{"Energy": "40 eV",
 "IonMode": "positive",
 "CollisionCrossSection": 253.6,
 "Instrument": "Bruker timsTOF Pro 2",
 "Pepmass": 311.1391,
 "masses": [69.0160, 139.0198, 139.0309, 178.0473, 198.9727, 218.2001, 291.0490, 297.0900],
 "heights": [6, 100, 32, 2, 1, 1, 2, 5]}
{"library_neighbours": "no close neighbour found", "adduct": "[M+H]+", "formula": "C15H19FN2O4", "fragments": "139.0198 C7H4FO2+", "smiles": "CCC(NC(=O)c1c(O)cccc1F)C(=O)N1CCOCC1", "name": "2-fluoro-6-hydroxy-N-[1-(morpholin-4-yl)-1-oxobutan-2-yl]benzamide"}
